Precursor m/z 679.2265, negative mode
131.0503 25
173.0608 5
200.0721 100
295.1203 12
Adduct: [2M-H]-
Neutral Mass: 340.1172
Formula: C17H16N4O4
Smiles: Cc1cccc2c(C(=O)N3Cc4nnc(C)n4CC3C(=O)O)coc12
Instrument: Bruker timsTOF Pro 2
Collision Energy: 60 eV
Ccs: 249.9
